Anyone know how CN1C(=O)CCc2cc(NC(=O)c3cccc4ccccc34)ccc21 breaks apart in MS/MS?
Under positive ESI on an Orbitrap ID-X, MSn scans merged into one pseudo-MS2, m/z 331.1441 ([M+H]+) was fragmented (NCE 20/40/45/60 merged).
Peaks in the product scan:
+++ (30-100%): [145.0646 [C10H9O+] 155.0489 [C11H7O+] 155.0602 [C10H7N2+] 331.1441 [C21H19N2O2+]]
++ (5-30%): [51.0229 77.0384 [C6H5+] 95.0490 126.0462 [C10H6+] 127.0540 [C10H7+] 129.0696 [C10H9+] 147.0915 [C9H11N2+] 175.0864 [C10H11N2O+]]
